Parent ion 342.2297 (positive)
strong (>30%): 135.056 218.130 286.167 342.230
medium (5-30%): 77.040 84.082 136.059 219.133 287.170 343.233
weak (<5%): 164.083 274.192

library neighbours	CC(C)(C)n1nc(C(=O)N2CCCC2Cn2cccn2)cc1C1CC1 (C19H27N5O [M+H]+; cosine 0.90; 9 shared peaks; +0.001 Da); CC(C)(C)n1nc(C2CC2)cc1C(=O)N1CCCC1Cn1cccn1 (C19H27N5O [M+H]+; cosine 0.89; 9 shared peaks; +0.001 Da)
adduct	[M+H]+
formula	C19H27N5O
precursor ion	C19H28N5O+
fragments	286.167 C15H20N5O+; 218.130 C12H16N3O+; 164.083 C8H10N3O+; 135.056 C7H7N2O+; 84.082 C5H10N+
groups	amide, piperidine, pyrazole
smiles	CC(C)(C)n1nc(C2CC2)cc1C(=O)N1CCCC(n2cccn2)C1
instrument	Bruker timsTOF Pro 2
collision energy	20/40/60 eV combined
ccs	185.6
